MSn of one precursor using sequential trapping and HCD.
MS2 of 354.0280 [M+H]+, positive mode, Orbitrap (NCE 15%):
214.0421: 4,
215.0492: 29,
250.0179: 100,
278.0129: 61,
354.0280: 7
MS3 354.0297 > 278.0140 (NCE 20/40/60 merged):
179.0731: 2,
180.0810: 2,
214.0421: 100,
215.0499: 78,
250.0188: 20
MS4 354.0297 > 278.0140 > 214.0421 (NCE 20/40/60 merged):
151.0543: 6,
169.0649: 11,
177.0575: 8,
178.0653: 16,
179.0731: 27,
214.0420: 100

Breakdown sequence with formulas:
C16H14Cl2NO4+ -(C2H4O3)-> C14H10Cl2NO+ -(CHClO)-> C13H9ClN+
formula: C16H13Cl2NO4
name: Aceclofenac
smiles: O=C(O)COC(=O)Cc1ccccc1Nc1c(Cl)cccc1Cl
